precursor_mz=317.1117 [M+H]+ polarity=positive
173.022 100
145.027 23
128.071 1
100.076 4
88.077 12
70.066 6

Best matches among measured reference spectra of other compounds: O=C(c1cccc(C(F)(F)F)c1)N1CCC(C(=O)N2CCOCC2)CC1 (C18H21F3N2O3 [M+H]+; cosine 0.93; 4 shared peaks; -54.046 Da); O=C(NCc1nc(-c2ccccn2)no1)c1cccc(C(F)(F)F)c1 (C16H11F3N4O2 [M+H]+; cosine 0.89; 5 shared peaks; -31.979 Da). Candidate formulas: C11H17ClN6O3 (-2.0 ppm), C14H15F3N2O3 (+3.0 ppm), C17H12N6O (-9.0 ppm), C11H24O6S2 (+9.5 ppm), C14H21O6P (-10.0 ppm); 62 CHNOPSFCl formulas within 10 ppm. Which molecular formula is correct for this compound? C14H15F3N2O3. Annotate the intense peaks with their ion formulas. 173.022 C8H4F3O+, 145.027 C7H4F3+, 100.076 C5H10NO+, 88.077 C4H10NO+, 70.066 C4H8N+. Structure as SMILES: CC1(O)CN(C(=O)CNC(=O)c2ccccc2C(F)(F)F)C1. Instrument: Bruker timsTOF Pro 2. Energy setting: 40 eV. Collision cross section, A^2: 167.3.
